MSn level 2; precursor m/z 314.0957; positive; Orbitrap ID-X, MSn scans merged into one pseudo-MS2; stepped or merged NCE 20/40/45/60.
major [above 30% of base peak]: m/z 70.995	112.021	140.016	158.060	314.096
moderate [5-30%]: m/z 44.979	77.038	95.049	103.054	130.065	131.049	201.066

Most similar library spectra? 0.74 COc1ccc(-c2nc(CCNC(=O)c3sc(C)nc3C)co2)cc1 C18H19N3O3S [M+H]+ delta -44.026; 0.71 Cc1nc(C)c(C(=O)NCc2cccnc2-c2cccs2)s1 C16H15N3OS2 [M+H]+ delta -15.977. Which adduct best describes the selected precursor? [M+H]+. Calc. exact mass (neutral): 313.0885. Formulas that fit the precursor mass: C16H15N3O2S (-0.2 ppm), C10H14F3N3O5 (-0.4 ppm), C13H19ClF3NS (+1.7 ppm), C16H12F5N (-1.8 ppm), C18H16ClNO2 (+4.7 ppm); 26 CHNOPSFCl formulas within 5 ppm. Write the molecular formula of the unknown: C16H15N3O2S. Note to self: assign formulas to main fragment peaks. 158.060 C10H8NO+; 140.016 C6H6NOS+; 130.065 C9H8N+; 112.021 C5H6NS+; 77.038 C6H5+. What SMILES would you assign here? Cc1nc(C)c(C(=O)NCc2ccc(-c3ccco3)nc2)s1.
